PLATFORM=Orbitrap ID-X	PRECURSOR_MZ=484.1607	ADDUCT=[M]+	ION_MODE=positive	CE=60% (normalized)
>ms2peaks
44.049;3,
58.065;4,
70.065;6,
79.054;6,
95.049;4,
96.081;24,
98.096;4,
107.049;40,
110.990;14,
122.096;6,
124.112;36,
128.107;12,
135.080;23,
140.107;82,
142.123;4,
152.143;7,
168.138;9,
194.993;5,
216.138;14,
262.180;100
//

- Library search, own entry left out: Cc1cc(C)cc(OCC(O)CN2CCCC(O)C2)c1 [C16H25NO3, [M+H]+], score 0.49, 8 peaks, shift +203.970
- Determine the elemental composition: C26H30NO4S2+
- Elemental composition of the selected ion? C26H30NO4S2+
- Class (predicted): Quinuclidines
- SMILES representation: O=C(OC1C[N+]2(CCCOc3ccccc3)CCC1CC2)C(O)(c1cccs1)c1cccs1
- Putative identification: Aclidinium
